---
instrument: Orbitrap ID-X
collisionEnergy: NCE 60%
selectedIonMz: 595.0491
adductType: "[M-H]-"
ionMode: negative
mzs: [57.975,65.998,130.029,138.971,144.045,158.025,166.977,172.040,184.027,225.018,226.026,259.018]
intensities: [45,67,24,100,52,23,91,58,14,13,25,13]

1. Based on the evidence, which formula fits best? C23H13F9N4O3S
2. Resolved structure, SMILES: COc1cc(C=C(C#N)C(=O)Nc2nnc(C(F)(F)F)s2)ccc1OCc1ccc(C(F)(F)F)cc1C(F)(F)F
